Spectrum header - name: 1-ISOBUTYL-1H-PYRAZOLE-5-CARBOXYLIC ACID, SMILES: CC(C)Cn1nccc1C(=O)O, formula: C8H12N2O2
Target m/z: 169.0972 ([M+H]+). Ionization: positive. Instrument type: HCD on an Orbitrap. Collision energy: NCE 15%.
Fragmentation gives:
large:
113.034 [C4H5N2O2+], 95.024 [C4H3N2O+], 169.097 [C8H13N2O2+], 57.070 [C4H9+]
